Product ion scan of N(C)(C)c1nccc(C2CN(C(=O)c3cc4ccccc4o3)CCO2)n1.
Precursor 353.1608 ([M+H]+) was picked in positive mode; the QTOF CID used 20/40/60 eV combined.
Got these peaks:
m/z:
89.039, 122.072, 124.088, 138.103, 144.045, 145.029, 164.083, 166.098, 188.072, 235.120, 282.125, 353.162
RelativeIntensity:
18, 2, 4, 3, 10, 92, 4, 23, 66, 2, 4, 100
